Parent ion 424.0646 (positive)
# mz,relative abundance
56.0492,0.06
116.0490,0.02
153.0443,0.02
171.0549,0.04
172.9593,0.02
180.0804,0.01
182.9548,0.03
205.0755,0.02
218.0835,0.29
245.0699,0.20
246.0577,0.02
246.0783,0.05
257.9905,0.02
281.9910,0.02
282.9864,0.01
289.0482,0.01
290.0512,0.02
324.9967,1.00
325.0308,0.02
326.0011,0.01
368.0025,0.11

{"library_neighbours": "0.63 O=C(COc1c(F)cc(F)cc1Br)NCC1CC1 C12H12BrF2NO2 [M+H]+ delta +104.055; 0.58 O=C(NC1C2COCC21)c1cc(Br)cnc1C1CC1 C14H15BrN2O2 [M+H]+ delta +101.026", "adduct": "[M+H]+", "formula": "C21H18BrN3O2", "precursor_ion": "C21H19BrN3O2+", "fragments": "368.0025 C17H11BrN3O2+", "groups": "benzene ring, pyridine, pyrimidine, aryl bromide", "name": "10-(3-bromophenyl)-3-butylpyrimido[4,5-b]quinoline-2,4(3H,10H)-dione", "smiles": "CCCCn1c(=O)nc2n(-c3cccc(Br)c3)c3ccccc3cc-2c1=O", "instrument": "Orbitrap ID-X", "collision_energy": "NCE 60"}
